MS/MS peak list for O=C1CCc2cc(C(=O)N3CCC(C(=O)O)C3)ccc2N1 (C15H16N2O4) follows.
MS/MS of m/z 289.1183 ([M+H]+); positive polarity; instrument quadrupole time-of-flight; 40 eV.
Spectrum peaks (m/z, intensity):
dominant [above 30% of base peak]: [174.056 [C10H8NO2+]]
intermediate [5-30%]: [146.061 [C9H8NO+],118.066 [C8H8N+]]
minor [below 5%]: [117.058 [C8H7N+],91.055 [C7H7+]]
Collision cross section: 170.1
